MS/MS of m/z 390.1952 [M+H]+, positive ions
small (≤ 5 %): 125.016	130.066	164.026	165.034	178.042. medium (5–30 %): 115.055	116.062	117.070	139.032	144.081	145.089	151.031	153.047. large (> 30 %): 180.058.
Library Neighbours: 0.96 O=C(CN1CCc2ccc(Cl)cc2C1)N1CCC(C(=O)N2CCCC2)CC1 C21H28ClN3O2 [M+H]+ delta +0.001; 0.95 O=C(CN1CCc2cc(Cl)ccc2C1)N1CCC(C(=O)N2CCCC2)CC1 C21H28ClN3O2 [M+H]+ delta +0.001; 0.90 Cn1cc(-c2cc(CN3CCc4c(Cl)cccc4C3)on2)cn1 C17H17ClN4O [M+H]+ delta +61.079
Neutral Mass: 389.1870
Candidate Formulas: C19H27N5O2S (-1.6 ppm), C21H28ClN3O2 (+2.4 ppm), C15H33Cl2N3O4 (+8.0 ppm), C11H32ClN9S2 (-8.1 ppm), C19H27ClF3N3 (+8.6 ppm); 77 CHNOPSFCl formulas within 10 ppm
Formula: C21H28ClN3O2
Precursor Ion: C21H29ClN3O2+
Smiles: O=C(CN1CCc2c(Cl)cccc2C1)N1CCC(C(=O)N2CCCC2)CC1
Name: 2-(5-chloro-1,2,3,4-tetrahydroisoquinolin-2-yl)-1-[4-(pyrrolidine-1-carbonyl)piperidin-1-yl]ethan-1-one
Instrument: Bruker timsTOF Pro 2
Collision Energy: 60 eV
Ccs: 189.8
